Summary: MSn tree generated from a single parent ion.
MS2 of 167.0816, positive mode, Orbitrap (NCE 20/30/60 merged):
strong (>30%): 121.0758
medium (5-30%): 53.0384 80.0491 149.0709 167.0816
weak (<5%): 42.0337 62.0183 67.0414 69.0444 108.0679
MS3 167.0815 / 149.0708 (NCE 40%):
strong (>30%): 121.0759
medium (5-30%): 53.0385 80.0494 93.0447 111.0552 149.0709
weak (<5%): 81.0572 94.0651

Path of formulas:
C8H11N2O2+, minus H2O gives C8H9N2O+
ADDUCT	[M+H]+
FORMULA	C8H10N2O2
SMILES	Cc1nccc(CCC(=O)O)n1
NAME	3-(2-methylpyrimidin-4-yl)propanoic acid
